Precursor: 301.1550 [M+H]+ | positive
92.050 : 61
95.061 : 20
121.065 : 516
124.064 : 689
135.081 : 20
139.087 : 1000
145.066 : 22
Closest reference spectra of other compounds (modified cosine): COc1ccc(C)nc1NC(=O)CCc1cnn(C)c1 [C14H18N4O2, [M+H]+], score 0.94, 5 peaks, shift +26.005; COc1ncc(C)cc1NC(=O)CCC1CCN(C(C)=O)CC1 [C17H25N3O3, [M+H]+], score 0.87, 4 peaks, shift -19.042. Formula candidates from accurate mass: C9H22ClFN6O2 (+0.1 ppm), C17H20N2O3 (+1.1 ppm), C9H24N4O5S (+3.3 ppm), C14H27ClF2S (-4.3 ppm), C16H25ClO3 (-5.0 ppm); 32 CHNOPSFCl formulas within 10 ppm. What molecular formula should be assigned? C17H20N2O3. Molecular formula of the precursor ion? C17H21N2O3+. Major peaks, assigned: 139.087 C7H11N2O+, 124.064 C6H8N2O+, 121.065 C8H9O+. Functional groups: amide, methoxy, benzene ring, pyridine. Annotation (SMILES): COc1ccc(CCC(=O)Nc2nc(C)ccc2OC)cc1. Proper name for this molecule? N-(3-methoxy-6-methylpyridin-2-yl)-3-(4-methoxyphenyl)propanamide. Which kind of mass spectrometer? Bruker timsTOF Pro 2. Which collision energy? 40 eV. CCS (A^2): 164.8.
